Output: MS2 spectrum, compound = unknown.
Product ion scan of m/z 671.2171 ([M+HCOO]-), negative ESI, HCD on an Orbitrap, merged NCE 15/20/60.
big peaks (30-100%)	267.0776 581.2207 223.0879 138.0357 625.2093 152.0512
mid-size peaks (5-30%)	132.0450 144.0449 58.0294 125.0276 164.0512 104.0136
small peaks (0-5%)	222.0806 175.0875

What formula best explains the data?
C31H32F2N4O8
Structure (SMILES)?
C1CN(c2cc3c(cc2F)c(=O)c(C(=O)O)cn3C2CC2)CCC1(O)COc1ccc(N2CC(CNC(C)=O)OC2=O)cc1F
